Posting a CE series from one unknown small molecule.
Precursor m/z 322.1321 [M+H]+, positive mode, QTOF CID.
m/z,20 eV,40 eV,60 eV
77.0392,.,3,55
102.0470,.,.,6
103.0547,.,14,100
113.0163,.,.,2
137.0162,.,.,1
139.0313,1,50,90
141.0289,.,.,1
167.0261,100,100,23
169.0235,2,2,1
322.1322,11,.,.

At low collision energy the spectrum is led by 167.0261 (C9H8ClO+); at high energy, 103.0547 (C8H7+) takes over.
FRAGMENTS: 167.0261 C9H8ClO+, 139.0313 C8H8Cl+, 103.0547 C8H7+, 77.0392 C6H5+
FORMULA: C16H20ClN3O2
SMILES: Cc1cc(C(=O)N2CCC3C(C2)NC(=O)N3C)c(C)cc1Cl
